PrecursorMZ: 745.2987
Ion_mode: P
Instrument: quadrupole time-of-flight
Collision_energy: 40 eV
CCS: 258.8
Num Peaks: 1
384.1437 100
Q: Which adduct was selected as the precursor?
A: [2M+Na]+
Q: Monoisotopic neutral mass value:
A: 361.1539
Q: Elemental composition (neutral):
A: C20H19N5O2
Q: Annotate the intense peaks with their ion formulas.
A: 384.1437 C20H19N5NaO2+
